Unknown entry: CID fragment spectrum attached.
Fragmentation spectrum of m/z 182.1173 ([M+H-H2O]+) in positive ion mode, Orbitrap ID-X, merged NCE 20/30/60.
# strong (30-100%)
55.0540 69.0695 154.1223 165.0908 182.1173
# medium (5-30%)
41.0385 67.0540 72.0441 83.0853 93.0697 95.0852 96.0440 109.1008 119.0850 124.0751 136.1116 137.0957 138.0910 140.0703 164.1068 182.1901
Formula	C10H17NO3
Smiles	CC(C)CC1CC(C(=O)O)CC(=O)N1
